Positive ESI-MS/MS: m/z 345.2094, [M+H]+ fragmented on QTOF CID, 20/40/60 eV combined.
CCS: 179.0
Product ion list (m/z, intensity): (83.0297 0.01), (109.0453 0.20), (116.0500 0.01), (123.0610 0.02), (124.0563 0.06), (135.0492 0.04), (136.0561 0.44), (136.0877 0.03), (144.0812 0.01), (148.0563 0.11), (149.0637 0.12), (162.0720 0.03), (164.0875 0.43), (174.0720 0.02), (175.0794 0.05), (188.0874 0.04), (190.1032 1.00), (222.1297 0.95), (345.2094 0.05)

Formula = C19H25FN4O
Smiles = COC1CCN(c2ccc(F)cc2CN(C)c2nccc(C)n2)CC1
Name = N-{[5-fluoro-2-(4-methoxypiperidin-1-yl)phenyl]methyl}-N,4-dimethylpyrimidin-2-amine
